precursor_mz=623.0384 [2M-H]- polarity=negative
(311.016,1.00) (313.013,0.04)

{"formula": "C12H12N2O4S2", "precursor_ion": "C24H23N4O8S4-", "instrument": "Bruker timsTOF Pro 2", "collision_energy": "20 eV", "ccs": "281.8"}
